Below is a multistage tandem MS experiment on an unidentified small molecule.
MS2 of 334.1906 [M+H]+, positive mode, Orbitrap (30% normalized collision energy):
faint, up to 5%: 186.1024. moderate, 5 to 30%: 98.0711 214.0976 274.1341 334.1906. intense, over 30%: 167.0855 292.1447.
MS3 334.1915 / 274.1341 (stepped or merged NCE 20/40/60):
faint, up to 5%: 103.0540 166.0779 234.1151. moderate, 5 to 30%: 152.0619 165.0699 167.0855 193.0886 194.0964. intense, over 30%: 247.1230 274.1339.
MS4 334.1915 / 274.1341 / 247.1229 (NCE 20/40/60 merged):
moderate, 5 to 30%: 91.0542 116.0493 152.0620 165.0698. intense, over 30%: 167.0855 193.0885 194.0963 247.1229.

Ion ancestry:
C21H24N3O+, minus C3H8O gives C18H16N3+, minus CHN gives C17H15N2+
formula: C21H23N3O
smiles: C(=O)(Nc1cc(C)nn1C(C)C)C(c1ccccc1)c1ccccc1
